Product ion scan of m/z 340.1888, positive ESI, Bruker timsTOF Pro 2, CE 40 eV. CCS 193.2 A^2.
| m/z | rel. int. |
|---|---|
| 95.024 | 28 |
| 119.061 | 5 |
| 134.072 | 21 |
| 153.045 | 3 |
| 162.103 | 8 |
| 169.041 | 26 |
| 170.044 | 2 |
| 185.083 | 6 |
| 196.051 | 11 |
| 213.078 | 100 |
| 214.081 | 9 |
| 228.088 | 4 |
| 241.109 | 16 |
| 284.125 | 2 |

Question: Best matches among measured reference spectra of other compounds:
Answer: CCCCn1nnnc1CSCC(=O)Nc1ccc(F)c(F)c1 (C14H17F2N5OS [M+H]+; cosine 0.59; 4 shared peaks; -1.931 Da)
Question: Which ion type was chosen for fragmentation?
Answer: [M+H]+
Question: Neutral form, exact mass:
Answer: 339.1808
Question: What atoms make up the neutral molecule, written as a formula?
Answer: C17H21N7O
Question: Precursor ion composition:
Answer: C17H22N7O+
Question: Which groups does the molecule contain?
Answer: amide; benzene ring; pyrazole
Question: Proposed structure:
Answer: CCn1nnnc1-c1cccc(NC(=O)c2cnn(C(C)(C)C)c2)c1
